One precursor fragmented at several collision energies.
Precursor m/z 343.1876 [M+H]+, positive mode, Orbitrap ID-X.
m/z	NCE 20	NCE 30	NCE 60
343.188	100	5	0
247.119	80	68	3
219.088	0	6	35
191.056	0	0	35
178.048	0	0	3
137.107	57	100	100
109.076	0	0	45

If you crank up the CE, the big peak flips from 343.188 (C17H23N6O2+) to 137.107 (C8H13N2+).
Question: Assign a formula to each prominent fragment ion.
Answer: 247.119 C12H15N4O2+; 219.088 C10H11N4O2+; 191.056 C8H7N4O2+; 137.107 C8H13N2+; 109.076 C6H9N2+
Question: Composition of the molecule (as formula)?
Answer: C17H22N6O2
Question: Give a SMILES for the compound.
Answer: CCn1c(NCCCn2nc(C)cc2C)nc2cc(C(=O)O)cnc21
